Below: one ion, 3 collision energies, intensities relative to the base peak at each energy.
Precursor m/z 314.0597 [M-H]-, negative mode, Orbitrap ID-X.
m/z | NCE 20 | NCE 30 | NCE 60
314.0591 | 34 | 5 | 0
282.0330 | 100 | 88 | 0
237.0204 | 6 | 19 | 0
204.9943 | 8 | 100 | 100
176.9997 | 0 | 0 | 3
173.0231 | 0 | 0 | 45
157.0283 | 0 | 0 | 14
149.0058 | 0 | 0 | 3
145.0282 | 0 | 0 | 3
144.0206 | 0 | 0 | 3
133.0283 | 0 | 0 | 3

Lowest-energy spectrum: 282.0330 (C14H8N3O2S-) on top. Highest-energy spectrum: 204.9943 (C8H3N3O2S-) on top.
- Empirical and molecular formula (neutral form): C15H13N3O3S
- Annotated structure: COC(=O)Nc1nc2ccc([S+]([O-])c3ccccc3)cc2[nH]1
